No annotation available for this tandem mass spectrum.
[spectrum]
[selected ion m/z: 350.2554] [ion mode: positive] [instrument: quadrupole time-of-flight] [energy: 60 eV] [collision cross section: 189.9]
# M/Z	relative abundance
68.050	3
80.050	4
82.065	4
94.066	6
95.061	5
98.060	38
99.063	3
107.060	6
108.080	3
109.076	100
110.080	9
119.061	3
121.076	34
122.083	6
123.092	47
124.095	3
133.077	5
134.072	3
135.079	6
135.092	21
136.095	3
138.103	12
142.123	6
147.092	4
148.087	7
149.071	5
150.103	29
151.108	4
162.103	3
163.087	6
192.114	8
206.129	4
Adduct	[M+H]+
Precursor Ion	C18H32N5O2+
Fragments	150.103 C8H12N3+; 123.092 C7H11N2+; 121.076 C7H9N2+; 109.076 C6H9N2+; 98.060 C5H8NO+
Formula	C18H31N5O2
Rdbe	6
Groups	amide; secondary amine; tertiary amine; morpholine; pyrrolidine; pyrazole
Smiles	C1(C(=O)NCCN2CCOC(C)(C)C2)CNCC1c1cnn(C)c1C
Name	(3R,4S)-4-(1,5-dimethyl-1H-pyrazol-4-yl)-N-[2-(2,2-dimethylmorpholin-4-yl)ethyl]pyrrolidine-3-carboxamide
